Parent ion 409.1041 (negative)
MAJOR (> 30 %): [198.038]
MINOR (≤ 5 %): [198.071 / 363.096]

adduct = [M+HCOO]-
candidate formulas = C16H12F4N6 (-0.2 ppm), C18H18F2N2O2S (+0.5 ppm), C15H22ClF5S (+2.2 ppm), C15H16F4N2O4 (+3.5 ppm), C12H21Cl2F3N4O (+4.0 ppm); 63 CHNOPSFCl formulas within 5 ppm
formula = C18H18F2N2O2S
smiles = O=C(CCSCCC(=O)Nc1cccc(F)c1)Nc1cccc(F)c1
instrument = Orbitrap ID-X
collision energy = 15% (normalized)
